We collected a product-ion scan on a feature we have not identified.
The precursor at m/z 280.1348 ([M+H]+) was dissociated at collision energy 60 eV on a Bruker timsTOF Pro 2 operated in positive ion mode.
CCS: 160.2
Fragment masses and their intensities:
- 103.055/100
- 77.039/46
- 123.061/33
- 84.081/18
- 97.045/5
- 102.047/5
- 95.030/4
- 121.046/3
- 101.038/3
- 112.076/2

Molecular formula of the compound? C15H18FNO3. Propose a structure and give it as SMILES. CC(C(=O)N1CCCC(C(=O)O)C1)c1cccc(F)c1.
